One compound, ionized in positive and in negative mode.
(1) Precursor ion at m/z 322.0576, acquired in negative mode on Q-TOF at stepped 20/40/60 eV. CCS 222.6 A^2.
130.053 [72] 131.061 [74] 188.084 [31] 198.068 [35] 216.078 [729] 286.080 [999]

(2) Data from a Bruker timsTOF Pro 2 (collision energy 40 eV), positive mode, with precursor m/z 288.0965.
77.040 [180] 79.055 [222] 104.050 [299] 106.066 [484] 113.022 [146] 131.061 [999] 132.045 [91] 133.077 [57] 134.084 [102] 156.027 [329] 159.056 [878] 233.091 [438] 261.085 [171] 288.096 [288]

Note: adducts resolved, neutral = 287.0882 from 322.0576 as [M+Cl]-; 287.0892 from 288.0965 as [M+H]+.
So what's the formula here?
C12H12F3N3O2
Major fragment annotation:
from the [M+Cl]- precursor, 286.080 C12H11F3N3O2-; 216.078 C11H10N3O2-; 198.068 C11H8N3O-; 131.061 C8H7N2-; 130.053 C8H6N2-
Compound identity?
5-methyl-N-[(2S)-3,3,3-trifluoro-2-hydroxypropyl]imidazo[1,5-a]pyridine-6-carboxamide
Molecular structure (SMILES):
Cc1c(C(=O)NCC(O)C(F)(F)F)ccc2cncn12
